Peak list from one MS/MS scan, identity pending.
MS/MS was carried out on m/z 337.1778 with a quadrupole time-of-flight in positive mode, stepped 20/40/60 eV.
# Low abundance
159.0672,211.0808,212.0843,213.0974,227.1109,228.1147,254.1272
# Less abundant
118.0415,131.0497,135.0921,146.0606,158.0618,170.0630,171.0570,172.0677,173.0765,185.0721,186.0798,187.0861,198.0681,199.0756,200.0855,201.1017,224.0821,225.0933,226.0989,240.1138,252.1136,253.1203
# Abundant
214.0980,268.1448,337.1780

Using [M+H]+, the arithmetic 337.1778 - 1.0073 gives 336.1705 Da for M.
41 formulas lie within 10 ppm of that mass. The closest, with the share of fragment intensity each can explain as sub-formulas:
C15H21FN6O2 -1.4 ppm, 85%
C18H20N6O +2.0 ppm, 85%
C10H24N8O3S +3.9 ppm, 83%
Parsimony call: C18H20N6O (+2.0 ppm, RDBE 12) beats C15H21FN6O2, which covers the fragments equally but needs more heteroatom kinds.
Product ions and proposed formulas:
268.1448 C16H18N3O+, loss of C2H3N3
252.1136 C15H14N3O+, loss of C3H7N3
240.1138 C14H14N3O+, loss of C4H7N3
226.0989 C13H12N3O+, loss of C5H9N3
214.0980 C12H12N3O+, loss of C6H9N3
198.0681 C11H8N3O+, loss of C7H13N3
187.0861 C11H11N2O+, loss of C7H10N4
185.0721 C11H9N2O+, loss of C7H12N4
171.0570 C10H7N2O+, loss of C8H14N4
Possible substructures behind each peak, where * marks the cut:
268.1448 *C1CCN(c2ccc(-c3ccccc3OC)nn2)CC1
252.1136 *Oc1ccccc1-c1ccc(N2CCC(*)CC2)nn1
198.0681 *N(*)c1ccc(-c2ccccc2OC)nn1
187.0861 *c1ccc(-c2ccccc2OC)nn1
Compound: 3-(2-methoxyphenyl)-6-[4-(1H-1,2,3-triazol-1-yl)piperidin-1-yl]pyridazine. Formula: C18H20N6O. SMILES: COc1ccccc1-c1ccc(N2CCC(n3ccnn3)CC2)nn1.
